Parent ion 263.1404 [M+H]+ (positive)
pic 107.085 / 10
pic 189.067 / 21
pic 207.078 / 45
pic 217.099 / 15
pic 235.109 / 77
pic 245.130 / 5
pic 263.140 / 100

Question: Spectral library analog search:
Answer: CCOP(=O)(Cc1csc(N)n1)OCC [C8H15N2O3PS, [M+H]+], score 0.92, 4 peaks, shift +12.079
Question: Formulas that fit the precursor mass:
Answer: C11H19FN2O4 (+0.9 ppm), C12H23O4P (-1.0 ppm), C13H23ClO3 (-1.7 ppm), C7H18N8OS (+2.7 ppm), C12H15FN6 (-4.2 ppm)
Question: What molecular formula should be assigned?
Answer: C12H23O4P
Question: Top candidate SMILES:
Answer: CCOP(=O)(CC(=O)C1CCCCC1)OCC
Question: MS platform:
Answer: Orbitrap ID-X
Question: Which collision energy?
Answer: NCE 15%
